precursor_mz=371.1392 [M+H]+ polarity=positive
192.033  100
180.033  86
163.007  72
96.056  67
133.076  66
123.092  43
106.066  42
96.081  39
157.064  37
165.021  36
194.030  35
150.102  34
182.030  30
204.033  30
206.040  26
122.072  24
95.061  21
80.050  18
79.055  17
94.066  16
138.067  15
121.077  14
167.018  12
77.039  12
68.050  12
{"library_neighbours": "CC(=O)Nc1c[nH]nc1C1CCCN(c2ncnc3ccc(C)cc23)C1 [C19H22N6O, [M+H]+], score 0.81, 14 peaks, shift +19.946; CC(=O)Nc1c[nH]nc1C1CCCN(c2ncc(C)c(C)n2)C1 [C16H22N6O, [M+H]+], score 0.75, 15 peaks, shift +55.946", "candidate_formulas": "C13H27N2O6PS (-2.2 ppm), C18H19ClN6O (+2.8 ppm), C9H20F5N6O2P (+3.7 ppm); 104 CHNOPSFCl formulas within 10 ppm", "formula": "C18H19ClN6O", "fragments": "192.033 C9H7ClN3+; 180.033 C8H7ClN3+; 163.007 C8H4ClN2+; 133.076 C8H9N2+; 96.056 C4H6N3+", "smiles": "Clc1ccc2c(N3CCCC(c4n[nH]cc4NC(C)=O)C3)ncnc2c1", "instrument": "Bruker timsTOF Pro 2", "collision_energy": "60 eV", "ccs": "183.5"}
